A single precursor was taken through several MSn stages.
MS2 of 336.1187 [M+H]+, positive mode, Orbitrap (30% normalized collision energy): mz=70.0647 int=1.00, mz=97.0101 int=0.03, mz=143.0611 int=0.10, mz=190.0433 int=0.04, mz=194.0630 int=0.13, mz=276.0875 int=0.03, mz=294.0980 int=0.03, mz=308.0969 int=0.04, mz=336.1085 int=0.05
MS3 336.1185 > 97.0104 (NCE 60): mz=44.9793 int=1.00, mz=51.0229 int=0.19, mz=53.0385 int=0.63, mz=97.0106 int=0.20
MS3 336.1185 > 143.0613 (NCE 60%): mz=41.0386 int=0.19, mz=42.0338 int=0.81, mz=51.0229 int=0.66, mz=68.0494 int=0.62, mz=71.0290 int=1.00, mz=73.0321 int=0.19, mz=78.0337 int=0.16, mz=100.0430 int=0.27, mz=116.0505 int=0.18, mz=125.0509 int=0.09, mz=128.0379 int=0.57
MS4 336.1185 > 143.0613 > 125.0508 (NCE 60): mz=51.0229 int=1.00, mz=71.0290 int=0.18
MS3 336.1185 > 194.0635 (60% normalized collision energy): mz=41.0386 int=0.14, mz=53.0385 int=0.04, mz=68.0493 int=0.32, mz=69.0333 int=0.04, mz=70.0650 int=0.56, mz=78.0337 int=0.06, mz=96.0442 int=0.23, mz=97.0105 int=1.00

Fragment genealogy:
C16H19FN3O2S+ -(C11H14FN3O2)-> C5H5S+
C16H19FN3O2S+ -(C10H11NOS)-> C6H8FN2O+ -(H2O)-> C6H6FN2+
C16H19FN3O2S+ -(C6H7FN2O)-> C10H12NOS+
- State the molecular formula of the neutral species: C16H18FN3O2S
- Which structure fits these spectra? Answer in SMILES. CCc1ncnc(OC2CCN(C(=O)Cc3ccsc3)C2)c1F
